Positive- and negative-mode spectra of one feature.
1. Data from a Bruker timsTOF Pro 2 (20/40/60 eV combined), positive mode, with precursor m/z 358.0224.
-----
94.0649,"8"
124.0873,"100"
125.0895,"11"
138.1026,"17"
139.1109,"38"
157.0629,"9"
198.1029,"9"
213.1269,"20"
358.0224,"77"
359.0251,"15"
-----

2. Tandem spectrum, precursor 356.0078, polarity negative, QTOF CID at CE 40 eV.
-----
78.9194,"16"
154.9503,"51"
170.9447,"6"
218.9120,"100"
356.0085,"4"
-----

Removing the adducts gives 357.0151 from 358.0224 as [M+H]+, 357.0151 from 356.0078 as [M-H]-.
Formula: C13H16BrN3O2S
Fragments: from the [M-H]- precursor, 218.9120 C6H4BrO2S-; 154.9503 C6H4Br-; 78.9194 Br-
Smiles: CC(C)(C)c1cc(NS(=O)(=O)c2ccc(Br)cc2)[nH]n1
